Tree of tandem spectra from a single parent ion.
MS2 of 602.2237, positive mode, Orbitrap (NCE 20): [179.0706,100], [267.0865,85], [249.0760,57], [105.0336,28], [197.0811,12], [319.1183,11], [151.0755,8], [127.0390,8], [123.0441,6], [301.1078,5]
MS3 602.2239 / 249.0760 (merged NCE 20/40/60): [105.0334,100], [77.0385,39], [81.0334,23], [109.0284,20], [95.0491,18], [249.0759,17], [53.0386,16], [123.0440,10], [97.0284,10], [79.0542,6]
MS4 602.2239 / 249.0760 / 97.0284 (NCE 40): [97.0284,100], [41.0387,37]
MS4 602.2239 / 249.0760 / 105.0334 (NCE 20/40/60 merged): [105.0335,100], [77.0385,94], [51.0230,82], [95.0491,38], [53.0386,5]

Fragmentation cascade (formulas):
C30H36NO12+, minus C17H23NO7 gives C13H13O5+, minus C8H8O3 gives C5H5O2+
C30H36NO12+, minus C17H23NO7 gives C13H13O5+, minus C6H8O4 gives C7H5O+
1. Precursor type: [M+NH4]+
2. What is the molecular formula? C30H32O12
3. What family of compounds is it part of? Prenol lipids / Terpene glycosides
4. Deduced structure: CC12CC3(O)OC(O1)C1(COC(=O)c4ccccc4)C3CC21OC1OC(COC(=O)c2ccccc2)C(O)C(O)C1O
5. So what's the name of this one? Benzoylpaeoniflorin
6. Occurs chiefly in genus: Paeonia
